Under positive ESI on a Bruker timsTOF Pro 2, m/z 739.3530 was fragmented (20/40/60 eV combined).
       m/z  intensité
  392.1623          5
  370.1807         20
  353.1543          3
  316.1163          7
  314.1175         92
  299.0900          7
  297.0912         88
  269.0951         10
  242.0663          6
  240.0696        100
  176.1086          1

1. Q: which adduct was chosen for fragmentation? [2M+H]+
2. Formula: C17H27N3O4S
3. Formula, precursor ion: C34H55N6O8S2+
4. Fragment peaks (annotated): 269.0951 C12H17N2O3S+; 240.0696 C11H14NO3S+
5. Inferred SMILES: CCN(CC)S(=O)(=O)c1ccc(C(=O)N(CC(N)=O)C(C)(C)C)cc1
6. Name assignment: 2-{N-tert-butyl-1-[4-(diethylsulfamoyl)phenyl]formamido}acetamide
